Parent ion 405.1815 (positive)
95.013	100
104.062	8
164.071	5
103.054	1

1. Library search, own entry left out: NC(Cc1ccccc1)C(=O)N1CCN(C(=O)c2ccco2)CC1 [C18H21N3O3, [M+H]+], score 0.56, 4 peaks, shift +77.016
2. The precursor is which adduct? [M+H]+
3. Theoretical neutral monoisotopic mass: 404.1736
4. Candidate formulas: C24H24N2O4 (+1.5 ppm), C22H26F2N2OS (+2.1 ppm), C17H29N2O7P (+7.4 ppm), C14H27F3N4O4S (+9.2 ppm); 130 CHNOPSFCl formulas within 10 ppm
5. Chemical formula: C24H24N2O4
6. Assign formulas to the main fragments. 164.071 C9H10NO2+; 104.062 C8H8+; 95.013 C5H3O2+
7. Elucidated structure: O=C(NCc1ccc(COc2ccccc2)cc1)C1CCCN1C(=O)c1ccco1
8. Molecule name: 1-(furan-2-carbonyl)-N-{[4-(phenoxymethyl)phenyl]methyl}pyrrolidine-2-carboxamide
9. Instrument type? Bruker timsTOF Pro 2
10. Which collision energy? 60 eV
11. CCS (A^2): 203.8
